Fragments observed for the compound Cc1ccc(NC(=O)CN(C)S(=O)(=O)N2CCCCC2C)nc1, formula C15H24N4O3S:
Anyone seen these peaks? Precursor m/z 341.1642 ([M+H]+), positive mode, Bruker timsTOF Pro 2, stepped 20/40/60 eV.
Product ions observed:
92.0507:16% C6H6N+
107.0615:14% C6H7N2+
109.0770:8% C6H9N2+
119.0612:22% C7H7N2+
135.0561:17% C7H7N2O+
171.0230:51%
178.0983:15% C9H12N3O+
205.1013:8% C8H17N2O2S+
214.0654:11% C8H12N3O2S+
242.0607:100% C9H12N3O3S+
341.1647:41% C15H25N4O3S+
